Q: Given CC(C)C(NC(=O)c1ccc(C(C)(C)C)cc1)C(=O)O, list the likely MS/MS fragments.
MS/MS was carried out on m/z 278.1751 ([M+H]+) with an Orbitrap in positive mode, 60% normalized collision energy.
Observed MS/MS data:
161.096 = 1.00
146.072 = 0.25
105.069 = 0.17
91.054 = 0.14
118.077 = 0.08
55.054 = 0.03
150.067 = 0.02
131.085 = 0.02
151.111 = 0.02
72.080 = 0.02
